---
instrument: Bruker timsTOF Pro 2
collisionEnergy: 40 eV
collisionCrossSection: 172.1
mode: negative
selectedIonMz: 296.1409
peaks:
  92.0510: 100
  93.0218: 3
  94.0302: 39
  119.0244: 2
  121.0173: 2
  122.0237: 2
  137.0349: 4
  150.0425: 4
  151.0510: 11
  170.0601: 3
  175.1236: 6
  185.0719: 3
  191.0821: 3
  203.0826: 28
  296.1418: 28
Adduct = [M-H]-
Formula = C17H19N3O2
Smiles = O=C(c1cccnc1O)N1CCCC(Nc2ccccc2)C1
